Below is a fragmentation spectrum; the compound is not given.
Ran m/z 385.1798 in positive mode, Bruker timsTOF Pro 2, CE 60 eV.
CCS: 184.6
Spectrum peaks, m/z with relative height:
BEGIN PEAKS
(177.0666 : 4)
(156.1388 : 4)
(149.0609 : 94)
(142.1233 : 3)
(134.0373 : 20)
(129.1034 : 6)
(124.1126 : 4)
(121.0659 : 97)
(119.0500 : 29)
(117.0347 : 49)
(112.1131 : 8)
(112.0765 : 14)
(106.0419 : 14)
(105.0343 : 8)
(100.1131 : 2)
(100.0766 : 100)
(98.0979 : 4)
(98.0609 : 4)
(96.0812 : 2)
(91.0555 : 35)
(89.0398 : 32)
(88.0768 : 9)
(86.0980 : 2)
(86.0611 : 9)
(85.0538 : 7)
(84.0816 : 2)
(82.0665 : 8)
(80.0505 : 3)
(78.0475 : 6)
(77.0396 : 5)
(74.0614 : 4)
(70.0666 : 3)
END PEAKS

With [M+H]+ as the ion type, we get M = 385.1798 - 1.0073 = 384.1725.
Elemental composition C18H28N2O5S (+1.6 ppm, RDBE 6), picked from 88 formulas within 10 ppm.
Sub-formulas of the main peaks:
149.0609 C9H9O2+, loss of C9H20N2O3S
121.0659 C8H9O+, loss of C10H20N2O4S
119.0500 C8H7O+, loss of C10H22N2O4S
117.0347 C8H5O+, loss of C10H24N2O4S
100.0766 C5H10NO+, loss of C13H19NO4S; methylene-morpholinium
91.0555 C7H7+, loss of C11H22N2O5S
89.0398 C7H5+, loss of C11H24N2O5S
Fragment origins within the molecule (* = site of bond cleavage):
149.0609 *c1cc(C(=O)OC)ccc1C
121.0659 *C(=O)c1ccc(C)c(*)c1
119.0500 *C(=O)c1ccc(C)c(*)c1
117.0347 *C(=O)c1ccc(C)c(*)c1
Taken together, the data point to COC(=O)c1ccc(C)c(S(=O)(=O)NCC2CN(CC(C)C)CCO2)c1 (C18H28N2O5S).
